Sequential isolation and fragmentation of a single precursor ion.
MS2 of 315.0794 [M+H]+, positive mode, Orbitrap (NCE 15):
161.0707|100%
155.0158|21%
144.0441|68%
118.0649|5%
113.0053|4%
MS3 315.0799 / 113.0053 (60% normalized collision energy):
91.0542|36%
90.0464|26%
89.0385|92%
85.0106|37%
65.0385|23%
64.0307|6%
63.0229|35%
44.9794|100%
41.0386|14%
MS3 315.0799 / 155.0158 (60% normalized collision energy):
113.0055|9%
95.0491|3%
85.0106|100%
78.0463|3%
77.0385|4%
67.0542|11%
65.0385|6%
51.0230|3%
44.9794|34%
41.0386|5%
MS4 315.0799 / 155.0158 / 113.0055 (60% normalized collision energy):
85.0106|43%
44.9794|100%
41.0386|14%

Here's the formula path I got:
C16H15N2O3S+, minus C9H8N2O gives C7H7O2S+, minus C2H2O gives C5H5OS+
{"formula": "C16H14N2O3S", "smiles": "O=C(O)CC(NC(=O)c1ccc2cc[nH]c2c1)c1cccs1"}
